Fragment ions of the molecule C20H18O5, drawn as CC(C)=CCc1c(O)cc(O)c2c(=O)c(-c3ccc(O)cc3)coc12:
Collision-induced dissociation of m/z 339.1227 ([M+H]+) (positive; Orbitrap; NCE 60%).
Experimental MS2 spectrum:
55.018 (2), 79.018 (100), 145.065 (2), 157.065 (8), 181.065 (3, C13H9O+), 185.060 (12, C12H9O2+), 199.075 (3, C13H11O2+), 211.039 (3, C13H7O3+), 213.055 (14, C13H9O3+), 241.050 (9, C14H9O4+), 255.065 (5, C15H11O4+), 259.060 (37), 283.060 (87, C16H11O5+)
